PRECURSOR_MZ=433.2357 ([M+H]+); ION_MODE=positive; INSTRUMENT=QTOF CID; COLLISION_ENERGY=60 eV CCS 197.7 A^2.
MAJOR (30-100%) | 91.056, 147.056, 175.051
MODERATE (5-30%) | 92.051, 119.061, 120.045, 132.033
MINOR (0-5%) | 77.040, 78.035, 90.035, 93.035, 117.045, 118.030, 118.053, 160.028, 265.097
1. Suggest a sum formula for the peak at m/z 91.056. C7H7+
2. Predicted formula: C24H28N6O2
3. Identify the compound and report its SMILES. COc1ccc(C(=O)N2CCC3(CCN(Cc4ccccc4)C3)CC2)cc1-n1cnnn1
